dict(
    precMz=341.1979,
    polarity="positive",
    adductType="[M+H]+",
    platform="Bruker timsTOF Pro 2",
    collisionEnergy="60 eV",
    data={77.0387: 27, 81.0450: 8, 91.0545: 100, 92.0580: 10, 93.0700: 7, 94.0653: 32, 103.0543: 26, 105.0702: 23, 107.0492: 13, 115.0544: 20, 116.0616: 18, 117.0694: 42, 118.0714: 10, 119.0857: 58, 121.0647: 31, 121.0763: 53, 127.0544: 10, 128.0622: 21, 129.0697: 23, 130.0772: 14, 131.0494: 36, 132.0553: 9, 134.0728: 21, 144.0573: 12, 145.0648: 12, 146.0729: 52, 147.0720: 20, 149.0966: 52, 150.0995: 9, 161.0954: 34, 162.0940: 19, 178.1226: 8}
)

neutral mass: 340.1899
precursor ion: C19H25N4O2+
fragments: 121.0763 C7H9N2+, 119.0857 C9H11+, 91.0545 C7H7+
diagnostic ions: 91.0545 = benzyl/tropylium, 77.0387 = phenyl
formula: C19H24N4O2
rdbe: 10
groups: methoxy, urea, benzene ring, pyrazole
smiles: c12[nH]ncc1CC(NC(=O)N1CCc3cccc(OC)c3CC1)CC2
